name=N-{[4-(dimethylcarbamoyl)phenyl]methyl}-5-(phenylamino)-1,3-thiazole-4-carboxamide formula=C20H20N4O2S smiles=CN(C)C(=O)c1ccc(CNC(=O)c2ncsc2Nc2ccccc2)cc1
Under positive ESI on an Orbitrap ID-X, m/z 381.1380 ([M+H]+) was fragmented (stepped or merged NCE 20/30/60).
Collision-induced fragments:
big peaks: 134.096 [C9H12N+], 162.091 [C10H12NO+]
mid-size peaks: 91.054 [C7H7+], 105.070, 118.041, 134.060 [C8H8NO+], 203.027 [C10H7N2OS+], 336.080 [C18H14N3O2S+]
